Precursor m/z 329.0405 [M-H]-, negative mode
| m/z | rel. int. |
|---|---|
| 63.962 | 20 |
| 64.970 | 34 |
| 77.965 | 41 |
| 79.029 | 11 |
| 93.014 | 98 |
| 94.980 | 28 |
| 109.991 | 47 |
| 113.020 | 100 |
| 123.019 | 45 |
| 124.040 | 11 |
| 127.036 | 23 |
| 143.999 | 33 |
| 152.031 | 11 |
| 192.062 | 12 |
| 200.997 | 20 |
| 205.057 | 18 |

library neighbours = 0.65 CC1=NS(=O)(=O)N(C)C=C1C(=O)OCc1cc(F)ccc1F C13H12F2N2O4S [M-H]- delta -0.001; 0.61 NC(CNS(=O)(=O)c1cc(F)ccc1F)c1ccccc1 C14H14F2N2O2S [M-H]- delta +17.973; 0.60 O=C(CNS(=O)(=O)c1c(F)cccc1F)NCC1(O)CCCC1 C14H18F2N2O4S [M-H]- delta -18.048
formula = C13H12F2N2O4S
fragments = 113.020 C6H3F2-; 93.014 C6H2F-; 77.965 NO2S-
smiles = COC(=O)C1=CN(Cc2cc(F)cc(F)c2)S(=O)(=O)N=C1C
instrument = Orbitrap ID-X
collision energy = 60% (normalized)
